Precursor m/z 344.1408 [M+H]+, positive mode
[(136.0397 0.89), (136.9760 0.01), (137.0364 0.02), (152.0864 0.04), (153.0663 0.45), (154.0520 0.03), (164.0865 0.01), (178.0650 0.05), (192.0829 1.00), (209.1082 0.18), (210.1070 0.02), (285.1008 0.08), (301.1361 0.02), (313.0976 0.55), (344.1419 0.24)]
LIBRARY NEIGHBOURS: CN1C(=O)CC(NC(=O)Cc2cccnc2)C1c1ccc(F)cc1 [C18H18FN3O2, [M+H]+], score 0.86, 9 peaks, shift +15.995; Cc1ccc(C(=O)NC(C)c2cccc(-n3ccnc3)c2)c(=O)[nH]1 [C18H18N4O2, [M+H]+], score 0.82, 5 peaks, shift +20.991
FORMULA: C18H18FN3O3
NEUTRAL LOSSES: CH5N (methylamine) to 313.0976
SMILES: Cc1ccc(C(=O)NC2CC(=O)N(C)C2c2ccc(F)cc2)c(=O)[nH]1
INSTRUMENT: Bruker timsTOF Pro 2
COLLISION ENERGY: 20 eV
CCS: 265.7
